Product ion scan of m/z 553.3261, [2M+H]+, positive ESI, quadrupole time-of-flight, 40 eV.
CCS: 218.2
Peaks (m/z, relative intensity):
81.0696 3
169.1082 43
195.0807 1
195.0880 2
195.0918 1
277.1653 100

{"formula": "C14H20N4O2", "smiles": "O=C(C1CC2CC2C1)N1CCC(c2nc(=O)[nH][nH]2)CC1"}
